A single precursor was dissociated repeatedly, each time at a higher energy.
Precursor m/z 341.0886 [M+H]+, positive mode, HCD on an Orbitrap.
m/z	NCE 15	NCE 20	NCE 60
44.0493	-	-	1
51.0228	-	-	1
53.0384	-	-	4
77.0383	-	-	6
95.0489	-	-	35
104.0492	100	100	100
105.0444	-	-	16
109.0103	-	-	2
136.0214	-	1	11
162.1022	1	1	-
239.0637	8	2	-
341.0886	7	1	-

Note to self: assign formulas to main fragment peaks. 136.0214 C7H6NS+; 104.0492 C7H6N+. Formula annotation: C17H16N4S2. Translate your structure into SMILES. CN(C)N=C1SC(=Nc2ccccc2)C(=Nc2ccccc2)S1.
